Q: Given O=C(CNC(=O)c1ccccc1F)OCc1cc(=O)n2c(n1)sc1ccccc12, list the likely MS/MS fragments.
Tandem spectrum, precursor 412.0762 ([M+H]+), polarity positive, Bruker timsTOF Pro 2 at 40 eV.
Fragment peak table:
high | 123.0245 [C7H4FO+]
mid | 233.0383,152.0511 [C8H7FNO+],215.0273 [C11H7N2OS+]
low | 95.0293 [C6H4F+]
